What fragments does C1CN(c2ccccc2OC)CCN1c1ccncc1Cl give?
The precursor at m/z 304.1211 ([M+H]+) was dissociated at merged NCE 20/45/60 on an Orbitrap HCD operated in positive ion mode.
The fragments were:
114.010 8
120.044 7
127.018 18
129.021 9
141.021 10
146.060 12
155.037 30
304.121 100
